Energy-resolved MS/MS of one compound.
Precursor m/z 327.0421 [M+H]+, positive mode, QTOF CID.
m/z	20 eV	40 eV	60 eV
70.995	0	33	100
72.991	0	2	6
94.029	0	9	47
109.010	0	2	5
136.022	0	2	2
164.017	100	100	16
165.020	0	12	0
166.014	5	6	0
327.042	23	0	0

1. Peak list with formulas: 164.017 C8H6NOS+, 94.029 C5H4NO+
2. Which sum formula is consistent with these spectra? C14H9F3N2O2S
3. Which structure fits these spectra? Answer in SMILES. O=c1ccc(C(F)(F)F)cn1Cc1csc(-c2ccoc2)n1
